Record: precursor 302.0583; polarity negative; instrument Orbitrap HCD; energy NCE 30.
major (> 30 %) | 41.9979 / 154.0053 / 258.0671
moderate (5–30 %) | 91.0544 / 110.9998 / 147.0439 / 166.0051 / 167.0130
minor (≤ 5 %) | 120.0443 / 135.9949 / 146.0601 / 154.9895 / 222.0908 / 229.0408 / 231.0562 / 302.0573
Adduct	[M-H]-
Formula	C16H14ClNO3
Smiles	c1ccccc1CC(NC(=O)c1ccc(Cl)cc1)C(=O)O
